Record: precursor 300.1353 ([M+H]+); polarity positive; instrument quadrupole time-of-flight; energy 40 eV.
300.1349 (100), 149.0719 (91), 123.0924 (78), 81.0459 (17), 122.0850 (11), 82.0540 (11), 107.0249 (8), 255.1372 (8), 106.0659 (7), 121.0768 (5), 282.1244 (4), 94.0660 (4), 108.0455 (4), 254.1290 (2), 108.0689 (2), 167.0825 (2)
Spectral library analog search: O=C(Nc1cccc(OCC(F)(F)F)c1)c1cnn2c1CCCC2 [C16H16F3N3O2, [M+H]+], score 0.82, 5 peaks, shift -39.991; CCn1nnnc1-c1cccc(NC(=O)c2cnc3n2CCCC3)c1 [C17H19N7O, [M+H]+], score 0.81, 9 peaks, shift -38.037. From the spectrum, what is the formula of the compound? C16H17N3O3. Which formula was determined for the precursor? C16H18N3O3+. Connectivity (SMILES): O=C(O)Cc1ccc(NC(=O)c2cnc3n2CCCC3)cc1.
